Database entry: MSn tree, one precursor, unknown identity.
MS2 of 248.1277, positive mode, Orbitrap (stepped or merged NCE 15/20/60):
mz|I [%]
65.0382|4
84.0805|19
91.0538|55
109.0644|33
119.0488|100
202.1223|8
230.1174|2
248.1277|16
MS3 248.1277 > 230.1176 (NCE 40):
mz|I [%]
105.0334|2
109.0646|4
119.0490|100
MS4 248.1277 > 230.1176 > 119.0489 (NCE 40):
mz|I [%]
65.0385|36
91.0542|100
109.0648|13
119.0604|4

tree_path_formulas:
C14H18NO3+ -(H2O)-> C14H16NO2+ -(C6H9NO)-> C8H7O+
Question: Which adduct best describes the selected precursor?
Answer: [M+H]+
Question: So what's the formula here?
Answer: C14H17NO3
Question: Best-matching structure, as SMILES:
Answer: Cc1cccc(C(=O)N2CCCCC2C(=O)O)c1
Question: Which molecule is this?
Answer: 1-(3-METHYLBENZOYL)PIPERIDINE-2-CARBOXYLIC ACID
